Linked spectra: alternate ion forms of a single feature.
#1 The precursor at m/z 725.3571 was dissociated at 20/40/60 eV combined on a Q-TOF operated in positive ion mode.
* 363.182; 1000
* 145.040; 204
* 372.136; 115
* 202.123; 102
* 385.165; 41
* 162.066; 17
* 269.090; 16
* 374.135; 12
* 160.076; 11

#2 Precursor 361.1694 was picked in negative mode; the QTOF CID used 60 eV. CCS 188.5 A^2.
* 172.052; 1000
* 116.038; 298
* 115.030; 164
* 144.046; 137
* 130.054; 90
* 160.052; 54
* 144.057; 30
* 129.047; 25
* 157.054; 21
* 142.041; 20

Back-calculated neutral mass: 362.1749 from 725.3571 as [2M+H]+, 362.1767 from 361.1694 as [M-H]-.
FORMULA	C21H22N4O2
FRAGMENTS	from the [2M+H]+ precursor, 363.182 C21H23N4O2+, 202.123 C13H16NO+, 145.040 C8H5N2O+
SMILES	c1cc2c(C(=O)NCCc3c[nH]c4ccc(OCCC)cc34)cncc2[nH]1
